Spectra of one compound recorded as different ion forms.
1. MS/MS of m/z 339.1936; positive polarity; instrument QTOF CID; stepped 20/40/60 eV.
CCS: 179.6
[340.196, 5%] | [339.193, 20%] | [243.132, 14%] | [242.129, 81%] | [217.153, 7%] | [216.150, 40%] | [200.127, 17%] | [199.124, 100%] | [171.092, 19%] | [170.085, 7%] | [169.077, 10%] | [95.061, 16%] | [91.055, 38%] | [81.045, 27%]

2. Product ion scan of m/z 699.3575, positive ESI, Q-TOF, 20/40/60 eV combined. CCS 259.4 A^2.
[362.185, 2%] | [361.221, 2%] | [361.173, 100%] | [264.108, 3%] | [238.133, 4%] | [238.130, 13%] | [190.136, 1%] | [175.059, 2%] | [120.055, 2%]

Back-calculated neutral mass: 338.1863 from 339.1936 as [M+H]+; 338.1841 from 699.3575 as [2M+Na]+.
Q: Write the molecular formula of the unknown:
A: C18H22N6O
Q: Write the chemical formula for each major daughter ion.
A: from the [2M+Na]+ precursor, 361.173 C18H22N6NaO+
Q: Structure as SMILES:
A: O=C(NCc1cc[nH]n1)NCc1nccn1CCCc1ccccc1
